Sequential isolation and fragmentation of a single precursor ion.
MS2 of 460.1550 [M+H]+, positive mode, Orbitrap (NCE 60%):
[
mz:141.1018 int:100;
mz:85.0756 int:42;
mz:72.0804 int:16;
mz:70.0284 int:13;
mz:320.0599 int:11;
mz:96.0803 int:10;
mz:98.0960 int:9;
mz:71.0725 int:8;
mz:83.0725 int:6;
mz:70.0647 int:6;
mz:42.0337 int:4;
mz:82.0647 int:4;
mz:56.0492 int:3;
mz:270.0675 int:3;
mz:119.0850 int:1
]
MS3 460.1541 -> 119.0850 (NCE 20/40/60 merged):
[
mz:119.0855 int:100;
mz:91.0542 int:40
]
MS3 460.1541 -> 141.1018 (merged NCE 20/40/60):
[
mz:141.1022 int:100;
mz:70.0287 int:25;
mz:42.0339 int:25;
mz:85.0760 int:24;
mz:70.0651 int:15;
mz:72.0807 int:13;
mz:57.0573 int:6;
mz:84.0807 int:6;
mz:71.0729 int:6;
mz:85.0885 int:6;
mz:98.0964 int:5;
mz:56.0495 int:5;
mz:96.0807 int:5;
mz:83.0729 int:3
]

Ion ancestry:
C22H24ClFN5O3+ -(C15H11ClFN3O2)-> C7H13N2O+
{"formula": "C22H23ClFN5O3", "smiles": "COc1cc2ncnc(Nc3cccc(Cl)c3F)c2cc1OC(=O)N1CCN(C)CC1C"}
